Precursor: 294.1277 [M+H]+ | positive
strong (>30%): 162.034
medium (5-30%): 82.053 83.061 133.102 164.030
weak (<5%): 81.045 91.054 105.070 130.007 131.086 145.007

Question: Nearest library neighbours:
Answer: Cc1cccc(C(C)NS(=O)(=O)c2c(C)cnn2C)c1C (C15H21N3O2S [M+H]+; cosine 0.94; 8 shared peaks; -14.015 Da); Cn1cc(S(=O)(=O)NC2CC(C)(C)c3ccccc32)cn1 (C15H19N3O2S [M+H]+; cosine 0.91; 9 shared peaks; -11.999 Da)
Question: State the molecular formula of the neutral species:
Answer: C14H19N3O2S
Question: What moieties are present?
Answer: sulfonamide; benzene ring; imidazole
Question: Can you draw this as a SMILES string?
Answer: Cc1cc(C)cc(C(C)NS(=O)(=O)c2cn(C)cn2)c1
Question: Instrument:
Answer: Bruker timsTOF Pro 2
Question: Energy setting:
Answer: 40 eV
Question: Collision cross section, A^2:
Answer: 165.6
